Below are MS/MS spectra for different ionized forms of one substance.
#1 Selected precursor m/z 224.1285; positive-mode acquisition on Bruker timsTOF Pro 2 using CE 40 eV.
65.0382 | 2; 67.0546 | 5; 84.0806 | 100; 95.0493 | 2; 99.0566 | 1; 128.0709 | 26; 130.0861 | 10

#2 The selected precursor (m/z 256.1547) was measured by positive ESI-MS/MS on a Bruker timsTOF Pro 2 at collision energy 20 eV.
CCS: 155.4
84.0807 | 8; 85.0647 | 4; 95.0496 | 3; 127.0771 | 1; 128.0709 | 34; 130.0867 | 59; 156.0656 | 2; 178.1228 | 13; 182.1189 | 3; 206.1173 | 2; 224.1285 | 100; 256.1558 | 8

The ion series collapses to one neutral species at 255.1474 from 224.1285 as [M+H-CH3OH]+, 255.1474 from 256.1547 as [M+H]+.
FORMULA	C13H21NO4
FRAGMENTS	from the [M+H-CH3OH]+ precursor, 130.0861 C6H12NO2+; 128.0709 C6H10NO2+; 84.0806 C5H10N+; 67.0546 C5H7+
SMILES	COC1(CC(=O)N2CCCCC2C(=O)O)CCC1
